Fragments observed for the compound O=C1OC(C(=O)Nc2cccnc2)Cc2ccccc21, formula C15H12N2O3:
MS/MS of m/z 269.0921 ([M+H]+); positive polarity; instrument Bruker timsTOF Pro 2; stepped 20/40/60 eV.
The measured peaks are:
77.038 [0.07];
78.034 [0.11];
91.054 [0.18];
93.045 [0.03];
95.060 [0.17];
101.039 [0.03];
103.054 [0.11];
119.049 [0.15];
121.040 [0.57];
128.049 [0.09];
131.049 [0.23];
133.028 [0.05];
147.044 [0.03];
195.092 [0.06];
196.081 [0.03];
223.087 [0.20];
241.098 [0.19];
251.082 [0.03];
269.093 [1.00]
Collision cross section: 165.9
